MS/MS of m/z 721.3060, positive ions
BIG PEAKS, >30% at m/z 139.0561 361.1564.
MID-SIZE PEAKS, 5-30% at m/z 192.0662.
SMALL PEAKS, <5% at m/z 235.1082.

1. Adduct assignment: [2M+H]+
2. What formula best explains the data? C19H21FN2O4
3. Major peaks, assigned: 235.1082 C12H15N2O3+
4. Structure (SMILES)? CCOC(=O)Nc1cccc(C(=O)N(C)Cc2ccc(OC)c(F)c2)c1
5. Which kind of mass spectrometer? Bruker timsTOF Pro 2
6. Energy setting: 20/40/60 eV combined
7. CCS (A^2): 260.4
